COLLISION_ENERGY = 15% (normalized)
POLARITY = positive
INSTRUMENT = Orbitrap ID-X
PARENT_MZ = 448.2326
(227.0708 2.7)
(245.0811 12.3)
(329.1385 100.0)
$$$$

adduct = [M+NH4]+
neutral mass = 430.1992
formula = C24H30O7
fragments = 329.1385 C19H21O5+; 245.0811 C14H13O4+
class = Pyranocoumarins
smiles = c12ccc3ccc(=O)oc3c1C(OC(=O)CC(C)C)C(OC(=O)CC(C)C)C(C)(C)O2
reported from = Glehnia littoralis
